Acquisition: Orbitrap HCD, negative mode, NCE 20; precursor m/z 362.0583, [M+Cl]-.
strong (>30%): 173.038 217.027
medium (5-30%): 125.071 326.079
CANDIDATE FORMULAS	C13H17N3O5S (0.0 ppm), C9H13F4N7S (-0.1 ppm), C10H19Cl2F4N3 (-1.0 ppm), C15H18ClNO5 (+4.7 ppm); 34 CHNOPSFCl formulas within 5 ppm
FORMULA	C13H17N3O5S
SMILES	CCN1C=C(C(=O)OCc2c(C)noc2C)C(C)=NS1(=O)=O
NAME	(3,5-DIMETHYL-4-ISOXAZOLYL)METHYL 2-ETHYL-5-METHYL-2H-1,2,6-THIADIAZINE-4-CARBOXYLATE 1,1-DIOXIDE
